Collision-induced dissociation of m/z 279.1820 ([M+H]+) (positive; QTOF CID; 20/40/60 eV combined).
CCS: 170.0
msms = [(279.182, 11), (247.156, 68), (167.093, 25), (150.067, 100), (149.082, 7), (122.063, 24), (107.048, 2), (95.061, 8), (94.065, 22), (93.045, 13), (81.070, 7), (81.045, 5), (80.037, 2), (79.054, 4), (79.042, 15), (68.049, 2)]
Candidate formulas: C14H22N4O2 (+1.6 ppm), C11H23FN4O3 (-2.5 ppm), C14H30OS2 (+3.3 ppm), C9H23ClN8 (+4.7 ppm), C13H26O6 (+6.4 ppm); 7 CHNOPSFCl formulas within 10 ppm. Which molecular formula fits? C14H22N4O2. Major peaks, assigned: 247.156 C13H19N4O+; 167.093 C7H11N4O+; 150.067 C7H8N3O+; 94.065 C6H8N+; 79.042 C5H5N+. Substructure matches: amide, methoxy. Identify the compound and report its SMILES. COC1(C(C)NC(=O)c2ccc(N(C)C)nn2)CCC1.
